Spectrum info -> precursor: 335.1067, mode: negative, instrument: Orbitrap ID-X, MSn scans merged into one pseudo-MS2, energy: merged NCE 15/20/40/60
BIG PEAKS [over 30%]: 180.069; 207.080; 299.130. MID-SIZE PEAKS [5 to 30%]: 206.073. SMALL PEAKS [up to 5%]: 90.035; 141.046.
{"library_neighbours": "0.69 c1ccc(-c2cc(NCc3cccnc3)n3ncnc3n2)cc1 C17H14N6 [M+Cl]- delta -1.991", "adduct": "[M+Cl]-", "formula": "C19H16N4", "fragments": "299.130 C19H15N4-, 207.080 C13H9N3-, 206.073 C13H8N3-", "neutral_losses": "ClH (hydrogen chloride) to 299.130", "groups": "aniline nitrogen; benzene ring; pyridine; imidazole", "smiles": "c1cncc(CNc2cccc(-c3nc4ccccc4[nH]3)c2)c1", "name": "3-(1H-benzimidazol-2-yl)-N-(3-pyridinylmethyl)aniline"}
